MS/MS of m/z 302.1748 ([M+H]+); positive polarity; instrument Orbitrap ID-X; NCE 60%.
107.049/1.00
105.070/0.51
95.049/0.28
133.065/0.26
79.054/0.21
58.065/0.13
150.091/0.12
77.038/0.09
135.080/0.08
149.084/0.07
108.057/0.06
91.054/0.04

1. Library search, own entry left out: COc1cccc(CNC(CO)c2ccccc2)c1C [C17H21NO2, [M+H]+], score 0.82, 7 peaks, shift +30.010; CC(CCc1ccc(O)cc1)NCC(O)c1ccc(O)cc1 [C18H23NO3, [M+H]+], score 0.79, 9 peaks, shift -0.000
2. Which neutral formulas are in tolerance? C18H23NO3 (-0.9 ppm), C9H25FN5O3P (-1.3 ppm), C11H23N7OS (-3.2 ppm), C11H20FN7O2 (+4.2 ppm), C15H24FNO4 (-4.7 ppm); 12 CHNOPSFCl formulas within 5 ppm
3. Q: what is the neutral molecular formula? C18H23NO3
4. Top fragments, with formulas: 150.091 C9H12NO+; 133.065 C9H9O+; 107.049 C7H7O+; 105.070 C8H9+; 95.049 C6H7O+; 79.054 C6H7+; 77.038 C6H5+; 58.065 C3H8N+
5. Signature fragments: 91.054 = benzyl/tropylium; 77.038 = phenyl
6. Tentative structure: CC(COc1ccccc1)NC(C)C(O)c1ccc(O)cc1
7. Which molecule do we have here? isoxsuprine
